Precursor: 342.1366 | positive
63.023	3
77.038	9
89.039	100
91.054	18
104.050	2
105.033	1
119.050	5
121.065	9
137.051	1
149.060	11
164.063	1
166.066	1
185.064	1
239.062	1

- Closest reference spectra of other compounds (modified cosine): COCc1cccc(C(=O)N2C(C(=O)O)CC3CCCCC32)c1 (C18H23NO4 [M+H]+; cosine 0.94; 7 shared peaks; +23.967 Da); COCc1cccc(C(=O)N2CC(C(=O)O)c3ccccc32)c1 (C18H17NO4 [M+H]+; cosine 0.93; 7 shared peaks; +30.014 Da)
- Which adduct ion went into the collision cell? [M+H]+
- Which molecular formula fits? C17H16FN5O2
- Interpreted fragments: 149.060 C9H9O2+, 91.054 C7H7+, 89.039 C7H5+
- Rings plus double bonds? 12
- Which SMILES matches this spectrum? COCc1cccc(C(=O)Nc2cc(-n3nnnc3C)ccc2F)c1
- Which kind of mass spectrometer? Bruker timsTOF Pro 2
- Collision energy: 60 eV
- CCS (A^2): 190.2
